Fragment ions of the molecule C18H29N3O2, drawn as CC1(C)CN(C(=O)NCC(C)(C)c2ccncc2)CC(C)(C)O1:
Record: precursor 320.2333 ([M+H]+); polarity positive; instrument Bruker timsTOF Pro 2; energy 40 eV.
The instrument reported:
# abundant
177.1032 / 170.1182 / 134.0971 / 126.1285 / 122.0970
# less abundant
121.0891 / 120.0813 / 107.0737 / 106.0657 / 98.0609 / 73.0658
# low abundance
320.2338 / 302.2224 / 199.1453 / 181.1341 / 119.0731
CCS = 182.2
